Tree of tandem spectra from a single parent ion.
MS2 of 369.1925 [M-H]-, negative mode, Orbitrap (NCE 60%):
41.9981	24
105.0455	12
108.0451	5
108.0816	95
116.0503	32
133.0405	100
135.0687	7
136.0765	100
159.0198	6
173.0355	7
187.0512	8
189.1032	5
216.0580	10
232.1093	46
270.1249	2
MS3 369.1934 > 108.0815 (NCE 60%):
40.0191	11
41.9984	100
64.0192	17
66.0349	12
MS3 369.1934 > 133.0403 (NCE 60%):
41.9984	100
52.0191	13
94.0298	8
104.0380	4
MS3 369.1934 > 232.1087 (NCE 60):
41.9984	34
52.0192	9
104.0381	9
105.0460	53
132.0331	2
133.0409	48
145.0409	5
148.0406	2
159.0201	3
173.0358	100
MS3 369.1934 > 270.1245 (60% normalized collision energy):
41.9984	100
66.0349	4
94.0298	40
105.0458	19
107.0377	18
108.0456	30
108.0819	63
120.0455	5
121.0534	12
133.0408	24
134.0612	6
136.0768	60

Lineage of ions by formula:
C20H25N4O3- -(C13H15N3O3)-> C7H10N-
C20H25N4O3- -(C13H20N2O2)-> C7H5N2O-
C20H25N4O3- -(C8H11NO)-> C12H14N3O2-
C20H25N4O3- -(C5H9NO)-> C15H16N3O2-
State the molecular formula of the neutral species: C20H26N4O3. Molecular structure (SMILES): CC(C)c1cc(C(=O)Nc2ccc(NC(=O)CCN(C)C)cc2)cc(=O)[nH]1.
